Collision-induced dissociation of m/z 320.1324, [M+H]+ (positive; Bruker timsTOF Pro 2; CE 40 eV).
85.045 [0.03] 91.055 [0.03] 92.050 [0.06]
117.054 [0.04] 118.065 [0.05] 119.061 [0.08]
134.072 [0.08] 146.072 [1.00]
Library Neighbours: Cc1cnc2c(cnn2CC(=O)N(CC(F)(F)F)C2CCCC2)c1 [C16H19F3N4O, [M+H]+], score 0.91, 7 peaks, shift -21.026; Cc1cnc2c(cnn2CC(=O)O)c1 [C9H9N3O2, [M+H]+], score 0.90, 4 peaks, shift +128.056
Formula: C15H15F2N5O
Fragments: 134.072 C7H8N3+; 85.045 C5H6F+
Smiles: Cc1cnc2c(cnn2Cc2nc(C3CCC(F)(F)C3)no2)c1
